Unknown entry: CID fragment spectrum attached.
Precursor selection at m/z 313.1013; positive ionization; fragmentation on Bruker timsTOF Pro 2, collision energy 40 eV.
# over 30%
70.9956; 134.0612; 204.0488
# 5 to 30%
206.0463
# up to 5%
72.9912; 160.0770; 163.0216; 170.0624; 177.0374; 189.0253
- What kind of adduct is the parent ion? [M+H]+
- Formula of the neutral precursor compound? C17H16N2O2S
- Enter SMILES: COc1cccc(-c2nc(COc3ccc(C)cn3)cs2)c1
